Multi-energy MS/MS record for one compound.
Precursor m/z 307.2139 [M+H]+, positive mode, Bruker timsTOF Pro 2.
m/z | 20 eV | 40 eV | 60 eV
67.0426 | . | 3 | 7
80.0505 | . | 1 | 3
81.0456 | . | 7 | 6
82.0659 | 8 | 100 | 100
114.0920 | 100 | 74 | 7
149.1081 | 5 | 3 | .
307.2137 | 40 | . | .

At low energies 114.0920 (C6H12NO+) dominates the spectrum; 82.0659 (C5H8N+) does so at high energies.
FORMULA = C16H26N4O2
SMILES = COC1CC(C(=O)NCc2ccn(C3CCCC3)n2)N(C)C1
NAME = (2S,4S)-N-[(1-cyclopentyl-1H-pyrazol-3-yl)methyl]-4-methoxy-1-methylpyrrolidine-2-carboxamide
